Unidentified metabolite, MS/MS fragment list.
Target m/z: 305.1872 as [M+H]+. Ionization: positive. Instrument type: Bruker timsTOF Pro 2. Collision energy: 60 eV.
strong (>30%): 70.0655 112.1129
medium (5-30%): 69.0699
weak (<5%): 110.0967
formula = C17H24N2O3
name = N-(3,4-dihydro-2H-1,5-benzodioxepin-7-yl)-2-(4-methylpiperidin-1-yl)acetamide
smiles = CC1CCN(CC(=O)Nc2ccc3c(c2)OCCCO3)CC1
